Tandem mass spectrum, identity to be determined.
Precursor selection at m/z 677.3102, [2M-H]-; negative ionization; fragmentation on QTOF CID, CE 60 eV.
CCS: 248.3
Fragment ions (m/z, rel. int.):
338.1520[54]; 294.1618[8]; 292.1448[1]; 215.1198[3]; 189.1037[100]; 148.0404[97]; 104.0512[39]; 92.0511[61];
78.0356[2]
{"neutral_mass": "339.1583", "precursor_ion": "C38H41N6O6-", "fragments": "338.1520 C19H20N3O3-; 294.1618 C18H20N3O-; 189.1037 C11H13N2O-; 148.0404 C8H6NO2-; 104.0512 C7H6N-; 92.0511 C6H6N-", "formula": "C19H21N3O3", "rdbe": "11", "groups": "carboxylic acid; amide; aniline nitrogen; benzene ring; pyridine; pyrrolidine", "smiles": "O=C(NC(Cc1ccncc1)C(=O)O)c1cccc(N2CCCC2)c1"}
